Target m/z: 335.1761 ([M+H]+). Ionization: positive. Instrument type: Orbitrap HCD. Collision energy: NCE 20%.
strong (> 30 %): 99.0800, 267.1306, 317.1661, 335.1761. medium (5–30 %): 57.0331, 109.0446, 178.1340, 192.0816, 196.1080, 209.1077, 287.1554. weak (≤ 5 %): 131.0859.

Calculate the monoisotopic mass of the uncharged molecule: 334.1693. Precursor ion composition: C18H24FN2O3+. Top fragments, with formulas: 317.1661 C18H22FN2O2+, 287.1554 C17H20FN2O+, 209.1077 C14H13N2+, 192.0816 C11H11FNO+, 109.0446 C7H6F+, 99.0800 C6H11O+, 57.0331 C3H5O+. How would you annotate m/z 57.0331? C3H5O+. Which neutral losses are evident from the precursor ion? H2O (water) to 317.1661. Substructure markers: 109.0446 = fluorobenzyl. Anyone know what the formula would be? C18H23FN2O3. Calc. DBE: 8. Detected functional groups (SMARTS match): amide, lactam, benzene ring, aryl fluoride. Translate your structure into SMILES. C1COCC(C)(C(=O)NC2CCN(Cc3ccc(F)cc3)C2=O)C1. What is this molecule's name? N-{1-[(4-fluorophenyl)methyl]-2-oxopyrrolidin-3-yl}-3-methyloxane-3-carboxamide.
